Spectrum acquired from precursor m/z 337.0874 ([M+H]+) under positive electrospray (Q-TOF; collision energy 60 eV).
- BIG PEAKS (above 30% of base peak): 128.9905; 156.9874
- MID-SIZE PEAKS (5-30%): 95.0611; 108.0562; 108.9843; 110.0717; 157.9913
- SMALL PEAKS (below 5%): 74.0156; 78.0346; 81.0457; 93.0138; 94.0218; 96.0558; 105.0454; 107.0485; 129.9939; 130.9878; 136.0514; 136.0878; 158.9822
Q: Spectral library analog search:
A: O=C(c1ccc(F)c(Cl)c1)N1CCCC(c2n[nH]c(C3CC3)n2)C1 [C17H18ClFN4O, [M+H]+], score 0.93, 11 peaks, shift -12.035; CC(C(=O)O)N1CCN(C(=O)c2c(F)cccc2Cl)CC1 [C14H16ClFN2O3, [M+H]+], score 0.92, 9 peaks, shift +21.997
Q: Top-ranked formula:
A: C15H14ClFN4O2
Q: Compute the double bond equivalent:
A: 10
Q: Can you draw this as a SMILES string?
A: Cn1cc(N2CCC(NC(=O)c3c(F)cccc3Cl)C2=O)cn1
Q: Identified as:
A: 2-chloro-6-fluoro-N-[1-(1-methyl-1H-pyrazol-4-yl)-2-oxopyrrolidin-3-yl]benzamide
